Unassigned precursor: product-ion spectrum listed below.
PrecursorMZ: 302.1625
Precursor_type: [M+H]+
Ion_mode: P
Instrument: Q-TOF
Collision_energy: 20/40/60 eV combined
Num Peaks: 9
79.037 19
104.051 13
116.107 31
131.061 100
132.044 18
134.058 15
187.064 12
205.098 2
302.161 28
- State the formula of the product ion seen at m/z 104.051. C7H6N+
- Suggest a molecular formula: C15H19N5O2
- Please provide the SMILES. n1nncn1-c1ccc(CC(=O)N2CCOCCC2C)cc1
- What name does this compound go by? 1-(5-methyl-1,4-oxazepan-4-yl)-2-[4-(1H-1,2,3,4-tetrazol-1-yl)phenyl]ethan-1-one
